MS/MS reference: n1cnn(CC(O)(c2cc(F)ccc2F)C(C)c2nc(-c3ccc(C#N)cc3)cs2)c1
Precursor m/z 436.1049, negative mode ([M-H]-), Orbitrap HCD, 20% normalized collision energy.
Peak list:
202.0415:4  213.0484:54 [C12H9N2S-]  222.0475:100
